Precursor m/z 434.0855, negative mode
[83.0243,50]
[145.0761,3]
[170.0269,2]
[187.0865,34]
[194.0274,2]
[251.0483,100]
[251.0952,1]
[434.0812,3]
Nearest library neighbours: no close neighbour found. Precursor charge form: [M-H]-. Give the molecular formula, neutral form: C19H21N3O5S2. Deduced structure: Cc1ccc(S(=O)(=O)Cc2noc(CCNS(=O)(=O)c3ccc(C)cc3)n2)cc1. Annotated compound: 4-METHYL-N-(2-{3-[(4-METHYLBENZENESULFONYL)METHYL]-1,2,4-OXADIAZOL-5-YL}ETHYL)BENZENE-1-SULFONAMIDE. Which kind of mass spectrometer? Orbitrap ID-X. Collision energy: NCE 20%.
